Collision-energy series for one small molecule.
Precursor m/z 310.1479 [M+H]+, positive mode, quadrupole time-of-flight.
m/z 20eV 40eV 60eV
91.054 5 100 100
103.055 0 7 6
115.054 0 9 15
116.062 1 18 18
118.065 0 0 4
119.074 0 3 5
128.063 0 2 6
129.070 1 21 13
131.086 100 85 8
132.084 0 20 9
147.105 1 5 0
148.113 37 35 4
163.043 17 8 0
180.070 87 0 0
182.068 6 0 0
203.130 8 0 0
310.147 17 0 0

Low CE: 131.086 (C10H11+) most intense. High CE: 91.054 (C7H7+) most intense.
formula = C16H23NO3S
smiles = CCCS(=O)(=O)C(C)C(=O)NCC1(c2ccccc2)CC1
